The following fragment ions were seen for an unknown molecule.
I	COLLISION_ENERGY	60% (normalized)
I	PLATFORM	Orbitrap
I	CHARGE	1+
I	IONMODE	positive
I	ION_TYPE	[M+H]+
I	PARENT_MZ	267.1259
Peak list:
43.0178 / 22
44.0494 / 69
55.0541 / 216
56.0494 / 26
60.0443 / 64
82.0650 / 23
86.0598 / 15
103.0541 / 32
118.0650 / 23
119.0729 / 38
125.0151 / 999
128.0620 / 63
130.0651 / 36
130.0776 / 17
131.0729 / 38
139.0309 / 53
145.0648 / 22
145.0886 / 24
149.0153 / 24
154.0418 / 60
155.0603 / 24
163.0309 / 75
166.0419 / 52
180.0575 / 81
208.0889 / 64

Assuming [M+H]+, what neutral mass results? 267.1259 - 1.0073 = 266.1186 Da.
formula_candidates=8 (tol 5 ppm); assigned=C14H19ClN2O; error=+0.1 ppm; rdbe=6
Consistent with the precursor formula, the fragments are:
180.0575 C10H11ClN+, loss of C4H9NO
163.0309 C10H8Cl+, loss of C4H12N2O
125.0151 C7H6Cl+, loss of C7H14N2O; chlorobenzyl
55.0541 C4H7+, loss of C10H13ClN2O
44.0494 C2H6N+, loss of C12H14ClNO
Substructures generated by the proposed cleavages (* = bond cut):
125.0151 *Cc1ccc(Cl)cc1
Candidate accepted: CC(=O)NC1CCNC(Cc2ccc(Cl)cc2)C1, C14H19ClN2O.
